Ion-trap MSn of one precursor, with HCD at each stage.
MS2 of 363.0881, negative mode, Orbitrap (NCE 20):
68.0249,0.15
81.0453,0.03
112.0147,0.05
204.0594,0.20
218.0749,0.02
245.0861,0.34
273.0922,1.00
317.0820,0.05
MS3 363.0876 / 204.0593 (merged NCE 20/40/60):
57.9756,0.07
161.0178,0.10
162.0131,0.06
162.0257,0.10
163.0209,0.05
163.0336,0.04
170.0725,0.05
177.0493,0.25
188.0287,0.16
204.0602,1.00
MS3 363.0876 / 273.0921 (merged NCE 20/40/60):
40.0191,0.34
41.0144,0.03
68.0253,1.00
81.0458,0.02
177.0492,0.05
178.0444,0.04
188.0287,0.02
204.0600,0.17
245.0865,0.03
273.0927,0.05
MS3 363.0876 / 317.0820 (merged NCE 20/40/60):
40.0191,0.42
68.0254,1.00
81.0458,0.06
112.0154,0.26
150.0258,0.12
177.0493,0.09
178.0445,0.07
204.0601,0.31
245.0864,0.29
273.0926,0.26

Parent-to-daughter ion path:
C14H15N6O4S-, minus C4H5N3O4 gives C10H10N3S-
C14H15N6O4S-, minus C2H2O4 gives C12H13N6S-
C14H15N6O4S-, minus CH2O2 gives C13H13N6O2S-
adduct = [M+HCOO]-
formula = C13H14N6O2S
smiles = CCc1cc2c(NCCn3cc(C(=O)O)nn3)ncnc2s1
